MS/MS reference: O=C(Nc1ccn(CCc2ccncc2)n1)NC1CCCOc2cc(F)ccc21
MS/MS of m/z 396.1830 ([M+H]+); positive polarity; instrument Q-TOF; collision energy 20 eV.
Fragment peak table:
m/z | abundance | ion
:--- | :--- | :---
396.1835 | 0.04 | C21H23FN5O2+
291.1257 | 0.03 | C14H16FN4O2+
232.1202 | 0.18 | 
165.0718 | 0.62 | C10H10FO+
127.0622 | 0.20 | 
106.0660 | 1.00 | 
CCS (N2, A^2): 183.9
